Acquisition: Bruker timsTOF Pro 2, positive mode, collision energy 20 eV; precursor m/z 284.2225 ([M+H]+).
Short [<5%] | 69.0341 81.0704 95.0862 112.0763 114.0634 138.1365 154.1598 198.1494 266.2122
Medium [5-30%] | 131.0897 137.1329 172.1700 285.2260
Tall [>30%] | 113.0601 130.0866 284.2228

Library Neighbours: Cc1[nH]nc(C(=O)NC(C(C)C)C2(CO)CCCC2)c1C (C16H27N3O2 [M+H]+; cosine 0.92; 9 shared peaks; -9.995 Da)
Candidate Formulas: C16H29NO3 (+1.7 ppm), C14H26FN5 (-7.1 ppm), C9H26FN7O2 (+7.1 ppm)
Formula: C16H29NO3
Fragments: 172.1700 C10H22NO+, 154.1598 C10H20N+, 137.1329 C10H17+, 130.0866 C6H12NO2+, 113.0601 C6H9O2+
Smiles: CC1CC(C)(C)CC(CO)(NC(=O)C2CCOC2C)C1
Name: N-[1-(hydroxymethyl)-3,3,5-trimethylcyclohexyl]-2-methyloxolane-3-carboxamide
